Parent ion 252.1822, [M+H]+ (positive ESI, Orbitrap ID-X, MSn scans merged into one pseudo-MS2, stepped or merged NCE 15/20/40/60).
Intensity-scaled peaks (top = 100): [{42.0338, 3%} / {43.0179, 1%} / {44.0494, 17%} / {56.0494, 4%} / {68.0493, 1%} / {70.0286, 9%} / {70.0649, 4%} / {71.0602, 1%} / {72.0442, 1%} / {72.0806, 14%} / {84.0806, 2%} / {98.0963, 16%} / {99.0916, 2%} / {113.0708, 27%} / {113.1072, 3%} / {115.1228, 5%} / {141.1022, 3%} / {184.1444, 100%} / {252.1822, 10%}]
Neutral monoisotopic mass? 251.1746
Molecular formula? C12H21N5O
Propose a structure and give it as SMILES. CCN1CCN(C(=O)NCCn2ccnc2)CC1
